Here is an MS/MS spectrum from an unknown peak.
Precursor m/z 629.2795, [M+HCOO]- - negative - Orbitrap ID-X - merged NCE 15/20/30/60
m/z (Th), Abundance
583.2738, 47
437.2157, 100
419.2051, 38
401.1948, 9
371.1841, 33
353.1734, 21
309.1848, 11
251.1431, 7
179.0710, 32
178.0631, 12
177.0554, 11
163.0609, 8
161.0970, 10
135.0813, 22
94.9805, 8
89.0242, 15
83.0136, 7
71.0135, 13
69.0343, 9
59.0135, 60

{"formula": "C29H44O12", "name": "ouabain", "smiles": "CC1OC(OC2CC(O)C3(CO)C4C(O)CC5(C)C(C6=CC(=O)OC6)CCC5(O)C4CCC3(O)C2)C(O)C(O)C1O", "main_family": "Apocynaceae"}
